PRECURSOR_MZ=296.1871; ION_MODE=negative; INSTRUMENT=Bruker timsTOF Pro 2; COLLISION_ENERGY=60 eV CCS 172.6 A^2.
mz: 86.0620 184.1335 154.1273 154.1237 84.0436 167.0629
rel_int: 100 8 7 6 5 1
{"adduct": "[M-H]-", "formula": "C16H27NO4", "fragments": "184.1335 C10H18NO2-; 154.1237 C9H16NO-; 86.0620 C4H8NO-; 84.0436 C4H6NO-", "smiles": "CC(C)(CC1CCOCC1)C(=O)N1CCCC(C(=O)O)C1"}
